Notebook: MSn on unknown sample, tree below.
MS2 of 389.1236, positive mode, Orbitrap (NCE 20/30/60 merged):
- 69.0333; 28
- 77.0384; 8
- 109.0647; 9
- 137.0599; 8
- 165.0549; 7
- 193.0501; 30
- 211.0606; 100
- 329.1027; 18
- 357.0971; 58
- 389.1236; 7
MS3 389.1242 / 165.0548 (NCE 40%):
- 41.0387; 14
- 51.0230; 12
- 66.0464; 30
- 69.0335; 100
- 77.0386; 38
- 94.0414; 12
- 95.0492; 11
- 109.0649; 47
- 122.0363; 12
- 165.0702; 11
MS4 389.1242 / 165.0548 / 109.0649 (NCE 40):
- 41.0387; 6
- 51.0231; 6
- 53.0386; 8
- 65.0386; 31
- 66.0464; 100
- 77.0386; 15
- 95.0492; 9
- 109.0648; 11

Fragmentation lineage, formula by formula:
C20H21O8+, minus C11H12O5 gives C9H9O3+, minus C2O2 gives C7H9O+
ADDUCT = [M+H]+
FORMULA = C20H20O8
CLASS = Carbonyl compounds
SMILES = CC=Cc1occ(C(=O)c2c(OC)cc(OC)cc2C(=O)OC)c(=O)c1OC
NAME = 3-O-methylfunicone
